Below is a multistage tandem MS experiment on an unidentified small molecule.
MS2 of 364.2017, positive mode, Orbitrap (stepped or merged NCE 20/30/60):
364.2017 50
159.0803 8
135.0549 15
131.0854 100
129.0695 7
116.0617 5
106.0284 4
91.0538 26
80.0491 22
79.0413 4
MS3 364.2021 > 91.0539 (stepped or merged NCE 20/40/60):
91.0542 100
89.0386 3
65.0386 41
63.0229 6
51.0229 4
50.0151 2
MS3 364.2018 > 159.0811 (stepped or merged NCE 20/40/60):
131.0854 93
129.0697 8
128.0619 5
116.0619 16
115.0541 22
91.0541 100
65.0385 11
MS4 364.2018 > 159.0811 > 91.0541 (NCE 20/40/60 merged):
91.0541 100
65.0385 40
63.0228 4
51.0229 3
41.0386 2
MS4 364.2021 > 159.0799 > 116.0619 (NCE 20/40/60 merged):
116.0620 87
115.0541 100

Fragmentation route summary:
C22H26N3O2+ -(C15H19N3O2)-> C7H7+
C22H26N3O2+ -(C11H15N3O)-> C11H11O+ -(C4H4O)-> C7H7+
C22H26N3O2+ -(C11H15N3O)-> C11H11O+ -(C2H3O)-> C9H8+
Which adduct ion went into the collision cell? [M+H]+
What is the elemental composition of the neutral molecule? C22H25N3O2
Structure, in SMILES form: c1(C2(C(=O)NC3CCN(C(=O)c4ccncc4)CC3)CC2)ccccc1C
